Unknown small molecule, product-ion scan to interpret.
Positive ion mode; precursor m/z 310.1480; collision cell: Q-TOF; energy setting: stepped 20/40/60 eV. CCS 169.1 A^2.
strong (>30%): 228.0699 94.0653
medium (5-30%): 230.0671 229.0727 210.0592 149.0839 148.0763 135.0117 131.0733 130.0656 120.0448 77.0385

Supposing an [M+H]+ ion, M works out to 310.1480 - 1.0073 = 309.1407 Da.
Taking C16H23NO3S from the 25 candidates at 10 ppm (+2.8 ppm error, RDBE 6).
Product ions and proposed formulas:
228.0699 C10H14NO3S+, loss of C6H10
210.0592 C10H12NO2S+, loss of C6H12O
149.0839 C9H11NO+, loss of C7H13O2S
135.0117 C4H7O3S+, loss of C12H17N
131.0733 C9H9N+, loss of C7H15O3S
130.0656 C9H8N+, loss of C7H16O3S
94.0653 C6H8N+, loss of C10H16O3S
Identified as CC(C(=O)N(c1ccccc1)C1CCCCC1)S(C)(=O)=O (molecular formula C16H23NO3S).
Can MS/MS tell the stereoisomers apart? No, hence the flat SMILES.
